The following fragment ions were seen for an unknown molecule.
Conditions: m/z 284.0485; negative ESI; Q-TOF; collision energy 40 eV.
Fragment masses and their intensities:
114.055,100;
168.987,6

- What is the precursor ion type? [M-H]-
- What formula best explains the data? C13H13ClFNO3
- SMILES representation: O=C(O)C1CCCN1C(=O)Cc1c(F)cccc1Cl
- Known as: (2R)-1-[2-(2-chloro-6-fluorophenyl)acetyl]pyrrolidine-2-carboxylic acid
